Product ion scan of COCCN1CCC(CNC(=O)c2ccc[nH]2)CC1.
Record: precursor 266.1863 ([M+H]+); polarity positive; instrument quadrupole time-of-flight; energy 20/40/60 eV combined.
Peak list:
  94.0292:26
  98.0969:12
  124.1125:9
  141.1391:5
  156.1388:82
  173.1654:29
  199.1448:9
  266.1869:100
CCS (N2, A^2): 162.7
